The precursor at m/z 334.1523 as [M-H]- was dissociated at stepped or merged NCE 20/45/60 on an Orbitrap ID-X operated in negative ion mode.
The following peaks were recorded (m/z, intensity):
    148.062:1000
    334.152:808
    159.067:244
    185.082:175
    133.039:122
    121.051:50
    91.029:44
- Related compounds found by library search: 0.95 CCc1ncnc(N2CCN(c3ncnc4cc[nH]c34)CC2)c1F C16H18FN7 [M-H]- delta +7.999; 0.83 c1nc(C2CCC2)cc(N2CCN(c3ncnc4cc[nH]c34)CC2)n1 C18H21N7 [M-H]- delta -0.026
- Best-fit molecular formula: C16H17N9
- Which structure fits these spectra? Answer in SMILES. Cn1cnc2c(N3CCN(c4ncnc5cc[nH]c45)CC3)ncnc21
